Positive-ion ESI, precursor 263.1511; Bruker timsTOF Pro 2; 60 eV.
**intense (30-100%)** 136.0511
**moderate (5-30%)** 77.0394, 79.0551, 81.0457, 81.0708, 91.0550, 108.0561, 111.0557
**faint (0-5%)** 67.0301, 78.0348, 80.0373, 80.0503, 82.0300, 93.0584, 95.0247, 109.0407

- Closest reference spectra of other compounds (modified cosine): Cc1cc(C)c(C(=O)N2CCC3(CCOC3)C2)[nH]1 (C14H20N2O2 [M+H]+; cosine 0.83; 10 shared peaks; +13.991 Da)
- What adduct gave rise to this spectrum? [M+H]+
- Candidate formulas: C10H19FN4O3 (-1.1 ppm), C13H18N4O2 (+3.2 ppm), C10H22N4O2S (-9.6 ppm); 9 CHNOPSFCl formulas within 10 ppm
- Molecular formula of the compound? C13H18N4O2
- Which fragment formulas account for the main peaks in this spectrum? 136.0511 C6H6N3O+; 108.0561 C5H6N3+; 81.0457 C4H5N2+; 79.0551 C6H7+; 77.0394 C6H5+
- SMILES: O=C(Nc1ccnnc1C)N1CC2(CCCOC2)C1
